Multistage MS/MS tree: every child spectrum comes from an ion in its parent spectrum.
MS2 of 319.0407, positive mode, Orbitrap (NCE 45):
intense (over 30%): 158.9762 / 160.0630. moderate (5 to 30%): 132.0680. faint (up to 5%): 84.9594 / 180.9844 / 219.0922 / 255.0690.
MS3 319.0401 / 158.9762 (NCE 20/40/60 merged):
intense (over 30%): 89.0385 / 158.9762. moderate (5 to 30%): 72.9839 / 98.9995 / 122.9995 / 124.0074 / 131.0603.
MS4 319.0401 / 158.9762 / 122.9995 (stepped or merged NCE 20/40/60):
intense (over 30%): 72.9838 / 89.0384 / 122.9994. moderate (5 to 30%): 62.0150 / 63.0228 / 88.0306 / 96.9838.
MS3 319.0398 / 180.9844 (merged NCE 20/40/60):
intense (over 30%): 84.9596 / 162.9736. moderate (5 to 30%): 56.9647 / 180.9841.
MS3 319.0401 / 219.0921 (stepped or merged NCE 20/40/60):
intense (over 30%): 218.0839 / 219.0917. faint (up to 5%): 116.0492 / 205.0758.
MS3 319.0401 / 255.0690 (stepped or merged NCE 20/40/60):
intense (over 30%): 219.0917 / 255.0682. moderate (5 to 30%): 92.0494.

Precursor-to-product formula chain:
C16H13Cl2N2O+, minus C9H8N2O gives C7H5Cl2+, minus ClH gives C7H4Cl+
C16H13Cl2N2O+, minus CH2Cl2O gives C15H11N2+
C16H13Cl2N2O+, minus CHClO gives C15H12ClN2+
- Which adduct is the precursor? [M+H]+
- What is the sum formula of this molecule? C16H12Cl2N2O
- SMILES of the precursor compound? Cc1nc2ccccc2n(Cc2c(Cl)cccc2Cl)c1=O
